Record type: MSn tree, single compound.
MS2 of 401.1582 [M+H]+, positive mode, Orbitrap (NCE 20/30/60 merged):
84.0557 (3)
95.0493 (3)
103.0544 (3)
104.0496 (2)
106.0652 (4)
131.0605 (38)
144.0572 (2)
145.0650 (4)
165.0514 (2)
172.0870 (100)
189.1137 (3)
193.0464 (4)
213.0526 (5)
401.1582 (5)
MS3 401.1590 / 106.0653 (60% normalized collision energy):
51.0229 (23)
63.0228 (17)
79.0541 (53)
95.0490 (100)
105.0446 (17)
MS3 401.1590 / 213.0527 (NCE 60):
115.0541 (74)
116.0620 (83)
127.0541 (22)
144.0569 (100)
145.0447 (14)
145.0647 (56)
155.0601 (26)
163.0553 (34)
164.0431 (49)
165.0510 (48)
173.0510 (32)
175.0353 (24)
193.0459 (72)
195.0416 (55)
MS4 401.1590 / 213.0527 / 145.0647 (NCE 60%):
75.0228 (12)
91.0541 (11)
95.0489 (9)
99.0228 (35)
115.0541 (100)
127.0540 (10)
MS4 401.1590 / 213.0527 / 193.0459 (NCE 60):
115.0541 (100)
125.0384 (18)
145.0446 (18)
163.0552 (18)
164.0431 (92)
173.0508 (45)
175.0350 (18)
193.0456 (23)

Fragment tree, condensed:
C21H20F3N4O+, minus C14H12F3N3O gives C7H8N+
C21H20F3N4O+, minus C10H12N4 gives C11H8F3O+, minus FH gives C11H7F2O+
1. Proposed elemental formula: C21H19F3N4O
2. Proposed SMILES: N(C(=O)C1CC1c1ccc(C(F)(F)F)cc1)C(c1ccccc1)c1n[nH]c(C)n1
